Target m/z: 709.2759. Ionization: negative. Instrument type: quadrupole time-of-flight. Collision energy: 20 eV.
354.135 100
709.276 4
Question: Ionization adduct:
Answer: [2M-H]-
Question: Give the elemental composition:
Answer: C20H21NO5
Question: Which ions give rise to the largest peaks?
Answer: 354.135 C20H20NO5-
